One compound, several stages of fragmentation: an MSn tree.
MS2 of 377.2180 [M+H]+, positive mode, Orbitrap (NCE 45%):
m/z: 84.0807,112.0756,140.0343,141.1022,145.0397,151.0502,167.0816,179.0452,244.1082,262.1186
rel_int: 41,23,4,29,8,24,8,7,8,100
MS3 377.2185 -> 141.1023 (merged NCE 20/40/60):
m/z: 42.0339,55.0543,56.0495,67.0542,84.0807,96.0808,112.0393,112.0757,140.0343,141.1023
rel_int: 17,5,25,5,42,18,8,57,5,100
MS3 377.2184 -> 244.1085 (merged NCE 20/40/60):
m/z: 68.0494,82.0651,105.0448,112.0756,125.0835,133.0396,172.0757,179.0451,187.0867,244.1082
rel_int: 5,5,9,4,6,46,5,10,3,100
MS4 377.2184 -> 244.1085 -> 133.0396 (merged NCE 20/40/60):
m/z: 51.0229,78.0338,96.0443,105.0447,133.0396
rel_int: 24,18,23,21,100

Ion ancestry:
C19H29N4O4+ -(C12H16N2O3)-> C7H13N2O+
C19H29N4O4+ -(C6H15NO2)-> C13H14N3O2+ -(C6H9NO)-> C7H5N2O+
{"formula": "C19H28N4O4", "smiles": "CC1CN(CC2CCCN2C(=O)CNC(=O)c2ncccc2O)CC(C)O1"}
